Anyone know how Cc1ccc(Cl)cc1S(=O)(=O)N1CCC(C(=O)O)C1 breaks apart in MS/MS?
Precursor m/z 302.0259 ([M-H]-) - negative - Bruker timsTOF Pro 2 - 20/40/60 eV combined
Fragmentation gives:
125.016 : 6, 188.978 : 26, 203.989 : 11, 258.036 : 100, 302.026 : 10
Ion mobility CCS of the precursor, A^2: 164.4
